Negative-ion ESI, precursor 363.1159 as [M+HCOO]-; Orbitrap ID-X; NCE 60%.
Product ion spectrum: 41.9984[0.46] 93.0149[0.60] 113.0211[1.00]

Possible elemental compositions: C10H24FN2O4PS (-0.5 ppm), C17H16F2N2O2 (-0.9 ppm), C14H20ClF5 (+1.0 ppm), C10H13F3N8O (+3.9 ppm); 31 CHNOPSFCl formulas within 5 ppm. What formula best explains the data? C17H16F2N2O2. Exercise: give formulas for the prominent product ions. 113.0211 C6H3F2-; 93.0149 C6H2F-; 41.9984 CNO-.
